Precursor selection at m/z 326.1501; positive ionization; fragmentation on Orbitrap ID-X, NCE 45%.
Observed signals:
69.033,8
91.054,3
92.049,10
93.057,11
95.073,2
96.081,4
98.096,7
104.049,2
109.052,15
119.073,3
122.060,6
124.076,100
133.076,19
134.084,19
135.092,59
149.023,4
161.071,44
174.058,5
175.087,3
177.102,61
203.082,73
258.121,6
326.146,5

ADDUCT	[M+H]+
FRAGMENTS	203.082 C11H11N2O2+; 177.102 C10H13N2O+; 161.071 C9H9N2O+; 135.092 C8H11N2+; 124.076 C7H10NO+
FORMULA	C18H19N3O3
RDBE	11
SMILES	COc1ccc(NC(=O)Nc2ccc3c(c2)CCN3C(C)=O)cc1
